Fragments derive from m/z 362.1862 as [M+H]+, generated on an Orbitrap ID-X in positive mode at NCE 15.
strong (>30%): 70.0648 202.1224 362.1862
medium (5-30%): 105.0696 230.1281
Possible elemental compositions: C22H23N3O2 (-0.3 ppm), C14H25ClFN7O (-1.1 ppm), C12H29F2N5OS2 (+2.1 ppm); 26 CHNOPSFCl formulas within 5 ppm
Assigned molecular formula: C22H23N3O2
Formula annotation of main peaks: 230.1281 C13H16N3O+, 202.1224 C13H16NO+, 70.0648 C4H8N+
Canonical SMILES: Cc1cccc(-c2noc(C3CCCN3C(=O)C(C)c3ccccc3)n2)c1
Compound: 1-{2-[3-(3-METHYLPHENYL)-1,2,4-OXADIAZOL-5-YL]PYRROLIDIN-1-YL}-2-PHENYLPROPAN-1-ONE
